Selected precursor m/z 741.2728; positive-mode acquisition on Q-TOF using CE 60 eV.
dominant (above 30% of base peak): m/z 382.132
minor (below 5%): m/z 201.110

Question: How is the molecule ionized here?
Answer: [2M+Na]+
Question: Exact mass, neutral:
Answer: 359.1416
Question: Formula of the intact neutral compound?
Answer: C17H21N5O2S
